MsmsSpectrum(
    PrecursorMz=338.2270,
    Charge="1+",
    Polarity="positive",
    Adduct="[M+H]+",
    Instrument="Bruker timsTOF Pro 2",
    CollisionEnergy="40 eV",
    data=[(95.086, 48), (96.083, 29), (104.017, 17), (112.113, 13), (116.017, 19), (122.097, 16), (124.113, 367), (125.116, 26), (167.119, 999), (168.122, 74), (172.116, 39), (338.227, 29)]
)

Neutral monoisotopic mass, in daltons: 337.2188. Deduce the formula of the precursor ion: C18H32N3OS+. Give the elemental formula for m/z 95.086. C7H11+. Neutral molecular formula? C18H31N3OS. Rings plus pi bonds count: 5. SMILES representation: O=C(NC1CCN2CCCC2C1)N1CCSC2(CCCCC2)C1.
